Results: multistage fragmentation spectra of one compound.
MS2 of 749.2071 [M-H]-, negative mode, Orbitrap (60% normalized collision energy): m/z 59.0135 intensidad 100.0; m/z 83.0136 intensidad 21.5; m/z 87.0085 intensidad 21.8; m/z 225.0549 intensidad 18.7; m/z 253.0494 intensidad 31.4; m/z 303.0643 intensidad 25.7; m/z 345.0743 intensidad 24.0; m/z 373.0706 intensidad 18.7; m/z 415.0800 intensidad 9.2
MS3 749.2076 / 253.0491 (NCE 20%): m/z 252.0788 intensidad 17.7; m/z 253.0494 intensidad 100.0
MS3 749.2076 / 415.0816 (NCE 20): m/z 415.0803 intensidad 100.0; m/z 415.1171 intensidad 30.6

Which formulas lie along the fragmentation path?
C38H37O16-, minus C23H28O12 gives C15H9O4-
C38H37O16-, minus C14H22O9 gives C24H15O7-
Question: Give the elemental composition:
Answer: C38H38O16
Question: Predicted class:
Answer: Lignans, neolignans and related compounds
Question: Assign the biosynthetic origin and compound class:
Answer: Polyketides; Polycyclic aromatic polyketides
Question: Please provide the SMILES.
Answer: CC(=O)OC(C)C1C(C)(O)CC(=O)C23OC12C(=O)c1ccc(-c2ccc4c(c2O)C(O)C25OC2(C4=O)C(C(C)OC(C)=O)C(C)(O)CC5=O)c(O)c1C3O
Question: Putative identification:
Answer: Julichrome Q3-3
Question: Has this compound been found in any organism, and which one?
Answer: Streptomyces afghaniensis
